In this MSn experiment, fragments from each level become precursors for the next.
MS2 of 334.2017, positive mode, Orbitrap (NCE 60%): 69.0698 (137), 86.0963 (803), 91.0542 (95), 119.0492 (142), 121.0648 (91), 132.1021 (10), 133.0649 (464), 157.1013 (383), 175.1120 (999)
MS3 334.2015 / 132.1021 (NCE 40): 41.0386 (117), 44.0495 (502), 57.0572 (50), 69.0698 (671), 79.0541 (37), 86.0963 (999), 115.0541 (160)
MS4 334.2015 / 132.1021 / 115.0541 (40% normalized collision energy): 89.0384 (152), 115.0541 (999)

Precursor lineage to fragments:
C19H28NO4+, minus C13H14O2 gives C6H14NO2+
Selected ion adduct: [M+H]+
Formula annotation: C19H27NO4
Compound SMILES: C(=O)(O)C(NC(=O)Cc1ccc2c(c1)CCC(C)(C)O2)C(C)CC
